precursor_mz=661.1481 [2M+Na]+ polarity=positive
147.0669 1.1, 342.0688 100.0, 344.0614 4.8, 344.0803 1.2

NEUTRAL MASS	319.0791
FORMULA	C15H14FN3O2S
INSTRUMENT	Bruker timsTOF Pro 2
COLLISION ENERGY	60 eV
CCS	237.0
